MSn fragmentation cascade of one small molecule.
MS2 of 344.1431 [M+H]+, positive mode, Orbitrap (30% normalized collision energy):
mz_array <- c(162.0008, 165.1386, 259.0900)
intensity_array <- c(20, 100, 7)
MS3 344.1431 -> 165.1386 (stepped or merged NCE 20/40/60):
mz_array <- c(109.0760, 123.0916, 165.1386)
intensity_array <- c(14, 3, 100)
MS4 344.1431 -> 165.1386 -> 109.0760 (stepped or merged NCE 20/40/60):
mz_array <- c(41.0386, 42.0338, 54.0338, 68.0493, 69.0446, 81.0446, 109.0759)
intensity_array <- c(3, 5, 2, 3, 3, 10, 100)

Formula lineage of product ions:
C18H22N3O2S+ -(C8H5NO2S)-> C10H17N2+ -(C4H8)-> C6H9N2+
1. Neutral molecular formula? C18H21N3O2S
2. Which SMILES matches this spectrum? O=C1CCCN1CC1CCCCN1C(=O)c1ccc2scnc2c1
